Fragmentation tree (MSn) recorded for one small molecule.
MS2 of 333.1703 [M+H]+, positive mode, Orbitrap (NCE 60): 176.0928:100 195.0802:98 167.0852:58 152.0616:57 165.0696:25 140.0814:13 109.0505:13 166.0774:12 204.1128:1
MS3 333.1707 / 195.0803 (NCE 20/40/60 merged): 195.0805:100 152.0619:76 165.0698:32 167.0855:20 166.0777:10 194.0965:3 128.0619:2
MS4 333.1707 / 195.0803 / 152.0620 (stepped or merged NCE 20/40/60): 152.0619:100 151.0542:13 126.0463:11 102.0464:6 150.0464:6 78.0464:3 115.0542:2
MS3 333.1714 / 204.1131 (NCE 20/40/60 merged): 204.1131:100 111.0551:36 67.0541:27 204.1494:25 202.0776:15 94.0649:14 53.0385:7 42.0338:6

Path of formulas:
C20H21N4O+, minus C6H10N4 gives C14H11O+, minus C2H3O gives C12H8+
Chemical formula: C20H20N4O. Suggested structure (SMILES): Cc1ccc(-c2ccc(C(=O)N3CC(Cn4ccnn4)C3)cc2)cc1.
